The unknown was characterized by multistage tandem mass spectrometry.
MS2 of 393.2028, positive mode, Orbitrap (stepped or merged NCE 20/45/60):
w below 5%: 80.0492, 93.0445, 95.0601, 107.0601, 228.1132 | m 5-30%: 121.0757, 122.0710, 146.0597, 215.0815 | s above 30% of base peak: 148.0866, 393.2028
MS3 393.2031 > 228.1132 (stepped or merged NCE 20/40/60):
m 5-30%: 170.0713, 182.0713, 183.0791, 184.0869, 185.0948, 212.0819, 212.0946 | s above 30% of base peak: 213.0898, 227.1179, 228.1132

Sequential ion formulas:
C21H25N6O2+ -(C8H11N3O)-> C13H14N3O+
Which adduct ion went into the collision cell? [M+H]+. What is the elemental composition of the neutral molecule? C21H24N6O2. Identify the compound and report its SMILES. COc1cccc(-c2cc(C(=O)N(C)C3CN(c4ccc(C)nn4)C3)n(C)n2)c1.
